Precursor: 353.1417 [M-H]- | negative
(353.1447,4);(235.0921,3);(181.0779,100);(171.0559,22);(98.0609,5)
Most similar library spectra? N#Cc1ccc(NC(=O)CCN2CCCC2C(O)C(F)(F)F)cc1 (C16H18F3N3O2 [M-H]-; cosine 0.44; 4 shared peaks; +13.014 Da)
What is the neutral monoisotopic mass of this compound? 354.1492
Which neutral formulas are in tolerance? C19H19FN4O2 (-0.6 ppm), C11H21ClF2N8O (-1.5 ppm), C12H19FN10S (-2.6 ppm), C13H24ClFN4O4 (+5.5 ppm), C15H27FO6S (-6.4 ppm); 62 CHNOPSFCl formulas within 10 ppm
Which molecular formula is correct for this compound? C19H19FN4O2
Any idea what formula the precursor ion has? C19H18FN4O2-
Best-matching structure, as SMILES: CN(CCC(=O)Nc1ccccc1C#N)CC(=O)Nc1cccc(F)c1
Instrument: Bruker timsTOF Pro 2
CE: 20 eV
CCS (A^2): 190.1
